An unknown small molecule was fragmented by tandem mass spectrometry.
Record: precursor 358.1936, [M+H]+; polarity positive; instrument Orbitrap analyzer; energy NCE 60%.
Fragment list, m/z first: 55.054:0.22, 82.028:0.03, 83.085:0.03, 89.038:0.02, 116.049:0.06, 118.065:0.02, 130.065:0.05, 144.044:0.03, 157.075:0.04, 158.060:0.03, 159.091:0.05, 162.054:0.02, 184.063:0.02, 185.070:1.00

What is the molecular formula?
C20H27N3OS
Superclass/class:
Azoles / Pyrazoles
What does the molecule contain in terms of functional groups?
amide, thioether, benzene ring, pyrazole
Compound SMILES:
Cc1cc(C(=O)NCCCSC2CCCCC2)n(-c2ccccc2)n1
What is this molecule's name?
N-[3-(CYCLOHEXYLSULFANYL)PROPYL]-3-METHYL-1-PHENYL-1H-PYRAZOLE-5-CARBOXAMIDE
